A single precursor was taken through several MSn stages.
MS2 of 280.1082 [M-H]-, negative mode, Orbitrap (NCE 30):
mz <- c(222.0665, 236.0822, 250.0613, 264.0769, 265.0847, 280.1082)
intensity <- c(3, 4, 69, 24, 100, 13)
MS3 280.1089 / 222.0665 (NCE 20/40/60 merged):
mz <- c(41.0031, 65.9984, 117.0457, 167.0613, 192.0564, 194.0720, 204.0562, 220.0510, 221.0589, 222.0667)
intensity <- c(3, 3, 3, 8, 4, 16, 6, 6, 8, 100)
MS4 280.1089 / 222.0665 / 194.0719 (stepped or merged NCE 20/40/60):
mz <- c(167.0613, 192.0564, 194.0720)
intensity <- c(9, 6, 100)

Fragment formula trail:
C16H14N3O2-, minus C3H6O gives C13H8N3O-, minus CO gives C12H8N3-
FORMULA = C16H15N3O2
SMILES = COc1cc2ncnc(Nc3ccccc3)c2cc1OC
